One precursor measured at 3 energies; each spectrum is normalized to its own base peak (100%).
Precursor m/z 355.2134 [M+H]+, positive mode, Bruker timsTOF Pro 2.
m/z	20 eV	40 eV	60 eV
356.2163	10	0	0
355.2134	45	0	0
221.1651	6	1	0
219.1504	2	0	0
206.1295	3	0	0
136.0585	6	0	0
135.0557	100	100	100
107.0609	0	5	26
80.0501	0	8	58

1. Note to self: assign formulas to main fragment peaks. 135.0557 C7H7N2O+; 107.0609 C6H7N2+; 80.0501 C5H6N+
2. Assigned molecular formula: C20H26N4O2
3. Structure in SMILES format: CNc1ccc(C(=O)N2CCN(c3ccccc3OC)CCC2C)cn1
4. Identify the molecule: 5-[4-(2-methoxyphenyl)-7-methyl-1,4-diazepane-1-carbonyl]-N-methylpyridin-2-amine
